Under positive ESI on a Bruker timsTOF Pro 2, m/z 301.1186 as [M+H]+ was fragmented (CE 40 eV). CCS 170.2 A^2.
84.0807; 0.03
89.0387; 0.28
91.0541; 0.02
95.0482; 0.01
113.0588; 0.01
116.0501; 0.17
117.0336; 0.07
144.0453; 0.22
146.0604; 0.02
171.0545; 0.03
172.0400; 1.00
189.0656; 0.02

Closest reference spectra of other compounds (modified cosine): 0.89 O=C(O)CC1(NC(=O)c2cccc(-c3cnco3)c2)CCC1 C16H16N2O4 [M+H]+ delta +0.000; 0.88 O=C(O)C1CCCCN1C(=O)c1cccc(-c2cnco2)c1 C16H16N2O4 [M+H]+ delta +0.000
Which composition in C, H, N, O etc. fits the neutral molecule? C16H16N2O4
Composition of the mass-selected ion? C16H17N2O4+
Main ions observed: 172.0400 C10H6NO2+, 144.0453 C9H6NO+, 89.0387 C7H5+
Compound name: 2-cyclopropyl-2-{[4-(1,3-oxazol-5-yl)phenyl]formamido}propanoic acid
Best-matching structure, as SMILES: CC(NC(=O)c1ccc(-c2cnco2)cc1)(C(=O)O)C1CC1
